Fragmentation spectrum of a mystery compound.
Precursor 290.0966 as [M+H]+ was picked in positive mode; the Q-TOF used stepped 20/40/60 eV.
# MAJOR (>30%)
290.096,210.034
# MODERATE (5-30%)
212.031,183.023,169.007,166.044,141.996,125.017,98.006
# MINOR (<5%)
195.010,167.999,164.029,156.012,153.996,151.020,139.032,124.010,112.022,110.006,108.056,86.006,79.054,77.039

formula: C14H15N3O2S
name: [1,1'-bi(cyclopropane)]-1-yl 2-(1-methyl-1H-pyrazol-4-yl)-1,3-thiazole-5-carboxylate
smiles: Cn1cc(-c2ncc(C(=O)OC3(C4CC4)CC3)s2)cn1
